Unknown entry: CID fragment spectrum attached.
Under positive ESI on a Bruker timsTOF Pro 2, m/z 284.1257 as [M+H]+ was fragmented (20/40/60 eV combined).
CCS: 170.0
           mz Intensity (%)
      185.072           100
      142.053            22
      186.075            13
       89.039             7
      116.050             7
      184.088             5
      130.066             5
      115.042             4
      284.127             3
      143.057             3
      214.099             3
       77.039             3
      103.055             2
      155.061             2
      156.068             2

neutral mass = 283.1182
precursor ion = C13H14N7O+
fragments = 185.072 C11H9N2O+; 184.088 C11H10N3+; 142.053 C9H6N2+
diagnostic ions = 77.039 = phenyl
formula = C13H13N7O
rdbe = 11
groups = amide; benzene ring; pyrazole
smiles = Cc1cc(C(=O)NCc2nnn[nH]2)nn1-c1ccccc1
